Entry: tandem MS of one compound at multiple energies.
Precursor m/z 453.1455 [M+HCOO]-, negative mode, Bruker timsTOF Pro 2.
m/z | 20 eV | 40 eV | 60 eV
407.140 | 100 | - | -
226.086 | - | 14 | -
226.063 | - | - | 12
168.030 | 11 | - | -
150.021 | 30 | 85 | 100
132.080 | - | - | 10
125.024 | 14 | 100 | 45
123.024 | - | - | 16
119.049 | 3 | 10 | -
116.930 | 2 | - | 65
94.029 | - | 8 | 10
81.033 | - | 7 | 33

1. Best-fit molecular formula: C23H21FN2O4
2. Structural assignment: NC(=O)Cc1occc1C(=O)N1CC(c2ccccc2)OC(c2ccc(F)cc2)C1
